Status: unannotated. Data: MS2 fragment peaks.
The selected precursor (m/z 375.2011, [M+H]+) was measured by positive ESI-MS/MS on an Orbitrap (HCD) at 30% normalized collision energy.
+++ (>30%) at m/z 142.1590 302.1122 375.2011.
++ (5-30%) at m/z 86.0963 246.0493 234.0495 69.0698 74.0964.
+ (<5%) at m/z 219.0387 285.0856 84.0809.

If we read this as [M+H]+, the neutral should be 375.2011 - 1.0073 = 374.1938 Da.
Mass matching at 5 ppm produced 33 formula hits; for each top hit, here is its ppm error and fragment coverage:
C12H23FN10O3 -0.1 ppm, 99%
C10H25F3N10S +0.5 ppm, 100%
C20H27FN4S -0.6 ppm, 100%
C14H26F4N4O3 -0.7 ppm, 99%
C13H27N8O3P -1.5 ppm, 100%
C20H27FN4S and C10H25F3N10S tie on the fragments. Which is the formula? C20H27FN4S (-0.6 ppm, RDBE 9).
With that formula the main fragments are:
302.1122 C16H17FN3S+, loss of diethylamine (C4H11N)
246.0493 C12H9FN3S+, loss of C8H19N
234.0495 C11H9FN3S+, loss of C9H19N
142.1590 C9H20N+, loss of C11H8FN3S
86.0963 C5H12N+, loss of C15H16FN3S
74.0964 C4H12N+, loss of C16H16FN3S
69.0698 C5H9+, loss of C15H19FN4S
Pieces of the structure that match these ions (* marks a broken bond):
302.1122 *CCCC(C)Nc1c(C#N)c(SC)nc2ccc(F)cc12
234.0495 *Nc1c(C#N)c(SC)nc2ccc(F)cc12
142.1590 *C(C)CCCN(CC)CC
86.0963 *CN(CC)CC
Spectrum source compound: c1cc2nc(SC)c(C#N)c(NC(C)CCCN(CC)CC)c2cc1F, C20H27FN4S.
